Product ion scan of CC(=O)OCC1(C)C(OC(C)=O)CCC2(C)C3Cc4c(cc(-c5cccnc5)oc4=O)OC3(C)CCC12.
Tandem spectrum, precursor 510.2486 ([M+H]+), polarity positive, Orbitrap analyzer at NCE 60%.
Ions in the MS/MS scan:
| m/z | rel. int. | ion |
|---|---|---|
| 148.0392 | 100 |  |
| 202.0500 | 67 | C11H8NO3+ |
| 106.0285 | 27 |  |
| 160.0392 | 14 | C9H6NO2+ |
| 133.1010 | 7 | C10H13+ |
| 122.0599 | 7 |  |
| 105.0697 | 7 | C8H9+ |
| 120.0805 | 6 |  |
| 119.0854 | 6 | C9H11+ |
| 178.0502 | 4 |  |
| 95.0853 | 4 | C7H11+ |
| 81.0697 | 4 | C6H9+ |
